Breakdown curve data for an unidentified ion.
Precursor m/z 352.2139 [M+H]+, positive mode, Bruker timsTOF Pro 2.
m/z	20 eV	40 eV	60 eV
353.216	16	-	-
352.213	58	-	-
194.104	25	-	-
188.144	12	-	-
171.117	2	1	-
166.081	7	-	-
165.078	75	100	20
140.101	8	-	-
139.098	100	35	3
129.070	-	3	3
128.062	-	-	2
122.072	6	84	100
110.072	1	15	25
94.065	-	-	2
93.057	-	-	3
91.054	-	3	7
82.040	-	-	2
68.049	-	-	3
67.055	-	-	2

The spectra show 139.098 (C6H11N4+) as the strongest signal at low energy, with 122.072 (C6H8N3+) taking its place at high energy.
1. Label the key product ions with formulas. 194.104 C8H12N5O+, 188.144 C13H18N+, 165.078 C7H9N4O+, 139.098 C6H11N4+, 122.072 C6H8N3+, 110.072 C5H8N3+
2. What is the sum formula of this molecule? C20H25N5O
3. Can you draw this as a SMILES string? C1CCCC2CN(C(=O)NCc3nnc4n3CCC4)C12c1ccccc1
